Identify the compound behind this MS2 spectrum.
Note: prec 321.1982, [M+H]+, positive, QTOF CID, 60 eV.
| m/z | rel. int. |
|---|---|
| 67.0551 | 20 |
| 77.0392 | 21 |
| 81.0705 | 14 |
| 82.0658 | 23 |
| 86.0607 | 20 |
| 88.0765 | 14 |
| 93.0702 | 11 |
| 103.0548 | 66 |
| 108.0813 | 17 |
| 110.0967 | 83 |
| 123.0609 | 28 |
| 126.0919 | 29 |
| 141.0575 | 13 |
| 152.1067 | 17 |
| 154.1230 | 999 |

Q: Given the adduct [M+H]+, what is the neutral mass? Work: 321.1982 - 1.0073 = 320.1909 Da.
Q: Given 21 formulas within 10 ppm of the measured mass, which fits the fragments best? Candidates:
C18H25FN2O2 +2.9 ppm, 100%
C18H28N2OS -4.1 ppm, 98%
C21H24N2O +6.4 ppm, 98%
Fragment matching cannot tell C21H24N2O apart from C18H25FN2O2; the correct formula is C18H25FN2O2 (+2.9 ppm, RDBE 7).
What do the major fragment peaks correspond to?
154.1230 C9H16NO+, loss of C9H10FNO
110.0967 C7H12N+, loss of C11H14FNO2
The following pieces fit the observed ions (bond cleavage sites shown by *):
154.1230 *C1(N2CCOCC2)CCCC1
Taken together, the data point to O=C(NCCc1ccc(F)cc1)C1(N2CCOCC2)CCCC1 (C18H25FN2O2).
